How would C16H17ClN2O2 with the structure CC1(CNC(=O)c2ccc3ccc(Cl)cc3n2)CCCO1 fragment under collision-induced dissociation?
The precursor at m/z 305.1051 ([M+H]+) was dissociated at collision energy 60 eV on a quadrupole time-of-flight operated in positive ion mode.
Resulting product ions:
+++ >30%: 162.011 [C9H5ClN+]
++ 5-30%: 127.042 [C9H5N+] / 126.034 [C9H4N+]
+ <5%: 154.040 / 135.000 / 99.023 / 81.070 [C6H9+] / 79.054 [C6H7+]
